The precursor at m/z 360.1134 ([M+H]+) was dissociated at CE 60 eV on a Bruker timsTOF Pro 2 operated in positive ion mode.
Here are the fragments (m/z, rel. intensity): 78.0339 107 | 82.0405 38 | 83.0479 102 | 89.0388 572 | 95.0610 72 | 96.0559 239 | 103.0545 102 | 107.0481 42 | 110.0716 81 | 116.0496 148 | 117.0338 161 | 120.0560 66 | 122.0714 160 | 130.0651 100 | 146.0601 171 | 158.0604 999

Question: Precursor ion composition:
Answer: C16H18N5O3S+
Question: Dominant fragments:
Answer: 158.0604 C10H8NO+; 146.0601 C9H8NO+; 96.0559 C4H6N3+
Question: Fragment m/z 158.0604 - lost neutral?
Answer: C6H10N4O2S
Question: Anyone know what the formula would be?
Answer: C16H17N5O3S
Question: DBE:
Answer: 11
Question: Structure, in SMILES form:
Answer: Cc1nc(-c2ccc(S(=O)(=O)NC3CCc4ncnn4C3)cc2)co1
